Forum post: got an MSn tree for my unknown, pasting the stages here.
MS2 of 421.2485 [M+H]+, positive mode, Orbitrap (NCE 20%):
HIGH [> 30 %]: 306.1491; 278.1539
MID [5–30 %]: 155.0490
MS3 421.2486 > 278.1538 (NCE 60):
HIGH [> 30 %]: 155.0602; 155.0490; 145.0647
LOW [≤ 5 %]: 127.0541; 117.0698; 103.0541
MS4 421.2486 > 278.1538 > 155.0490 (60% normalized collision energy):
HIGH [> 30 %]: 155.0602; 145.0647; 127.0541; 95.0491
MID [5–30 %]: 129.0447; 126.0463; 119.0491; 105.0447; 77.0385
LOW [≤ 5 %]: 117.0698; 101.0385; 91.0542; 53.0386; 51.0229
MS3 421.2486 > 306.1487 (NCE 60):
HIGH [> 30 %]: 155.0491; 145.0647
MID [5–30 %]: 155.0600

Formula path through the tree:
C26H33N2O3+ -(C7H13NO2)-> C19H20NO+ -(C8H13N)-> C11H7O+
C26H33N2O3+ -(C6H13NO)-> C20H20NO2+
formula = C26H32N2O3
smiles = O=C(C1CC2CCCCC2N1C(=O)c1ccc2ccccc2c1)N1CCCC(O)CC1
